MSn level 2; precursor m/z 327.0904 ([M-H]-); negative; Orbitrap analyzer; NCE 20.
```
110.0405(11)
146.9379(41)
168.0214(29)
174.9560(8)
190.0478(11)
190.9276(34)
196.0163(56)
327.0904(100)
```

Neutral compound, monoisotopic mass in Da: 328.0979. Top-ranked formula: C18H17ClN2O2. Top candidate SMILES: N(CC(O)c1cn(C)c2ccccc12)C(=O)c1cccc(Cl)c1.
